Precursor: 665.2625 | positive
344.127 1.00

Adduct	[2M+Na]+
Formula	C20H19NO3
Fragments	344.127 C20H19NNaO3+
Instrument	Bruker timsTOF Pro 2
Collision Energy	60 eV
Ccs	238.3
